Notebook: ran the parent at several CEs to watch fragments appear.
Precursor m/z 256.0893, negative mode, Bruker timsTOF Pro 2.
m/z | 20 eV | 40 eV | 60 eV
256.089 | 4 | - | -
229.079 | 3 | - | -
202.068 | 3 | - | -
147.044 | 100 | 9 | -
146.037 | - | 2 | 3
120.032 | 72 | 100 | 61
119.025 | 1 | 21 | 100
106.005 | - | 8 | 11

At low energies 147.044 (C7H5N3O-) dominates the spectrum; 119.025 (C6H3N2O-) does so at high energies.
Adduct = [M-H]-
Fragments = 147.044 C7H5N3O-, 120.032 C6H4N2O-, 119.025 C6H3N2O-, 106.005 C4N3O-
Formula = C14H12FN3O
Smiles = C=C(C)c1nc(C#N)c(NCc2ccc(F)cc2)o1
